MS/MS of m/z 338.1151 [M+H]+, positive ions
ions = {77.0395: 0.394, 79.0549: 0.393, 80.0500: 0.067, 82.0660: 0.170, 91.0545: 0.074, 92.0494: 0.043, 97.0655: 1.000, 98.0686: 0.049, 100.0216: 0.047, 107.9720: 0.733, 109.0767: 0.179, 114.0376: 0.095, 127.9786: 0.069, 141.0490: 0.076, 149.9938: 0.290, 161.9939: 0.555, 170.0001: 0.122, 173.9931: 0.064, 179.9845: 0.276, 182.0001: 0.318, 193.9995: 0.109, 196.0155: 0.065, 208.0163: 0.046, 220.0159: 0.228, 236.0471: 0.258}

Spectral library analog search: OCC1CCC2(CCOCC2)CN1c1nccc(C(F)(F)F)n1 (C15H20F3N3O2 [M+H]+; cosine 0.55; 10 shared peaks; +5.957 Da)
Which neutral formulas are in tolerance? C8H22ClFN5O4P (-1.1 ppm), C13H18F3N3O2S (+1.9 ppm), C18H21ClFNS (+3.3 ppm), C13H13F2N7O2 (-6.1 ppm), C11H17F6N3S (+9.2 ppm); 69 CHNOPSFCl formulas within 10 ppm
Which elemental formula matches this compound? C13H18F3N3O2S
Functional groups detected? morpholine; trifluoromethyl
Connectivity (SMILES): CC1(C)CN(c2nc(C(F)(F)F)ns2)CC2(CCCOC2)O1
MS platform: Bruker timsTOF Pro 2
CE: 60 eV
CCS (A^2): 164.2
